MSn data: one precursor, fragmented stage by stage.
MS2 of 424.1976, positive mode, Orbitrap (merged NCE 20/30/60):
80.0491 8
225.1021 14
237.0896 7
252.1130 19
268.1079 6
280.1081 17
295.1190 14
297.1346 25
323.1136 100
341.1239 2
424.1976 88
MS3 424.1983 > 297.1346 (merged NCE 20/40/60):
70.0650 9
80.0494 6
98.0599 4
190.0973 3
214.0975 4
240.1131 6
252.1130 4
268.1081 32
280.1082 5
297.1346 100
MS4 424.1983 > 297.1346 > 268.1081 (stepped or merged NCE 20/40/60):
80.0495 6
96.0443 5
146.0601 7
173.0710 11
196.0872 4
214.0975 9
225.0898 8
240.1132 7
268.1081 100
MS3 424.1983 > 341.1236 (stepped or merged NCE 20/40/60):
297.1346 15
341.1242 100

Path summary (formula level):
C22H26N5O4+ -(C6H9NO2)-> C16H17N4O2+ -(CH3N)-> C15H14N3O2+
- PRECURSOR_TYPE: [M+H]+
- Molecular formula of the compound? C22H25N5O4
- Enter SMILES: COc1ccc(-c2cc3nc4c(c(=O)n3[nH]2)CCN(C(=O)NCC2CCCO2)C4)cc1
